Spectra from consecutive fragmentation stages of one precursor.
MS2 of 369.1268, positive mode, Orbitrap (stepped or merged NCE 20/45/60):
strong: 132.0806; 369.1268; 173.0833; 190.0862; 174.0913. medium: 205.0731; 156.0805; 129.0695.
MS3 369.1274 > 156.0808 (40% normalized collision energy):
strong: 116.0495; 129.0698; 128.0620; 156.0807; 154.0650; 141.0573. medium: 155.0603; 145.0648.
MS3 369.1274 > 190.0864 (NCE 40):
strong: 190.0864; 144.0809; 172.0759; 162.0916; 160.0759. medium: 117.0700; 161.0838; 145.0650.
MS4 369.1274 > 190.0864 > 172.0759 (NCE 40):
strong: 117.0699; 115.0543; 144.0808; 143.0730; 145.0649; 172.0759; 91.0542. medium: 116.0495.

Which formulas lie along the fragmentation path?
C20H21N2O3S+ -(C9H11NO3S)-> C11H10N+
{"adduct": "[M+H]+", "formula": "C20H20N2O3S", "smiles": "c1(=O)cc(C)c2cc(S(=O)(=O)N3CCc4ccccc4C3)cc(C)c2[nH]1"}
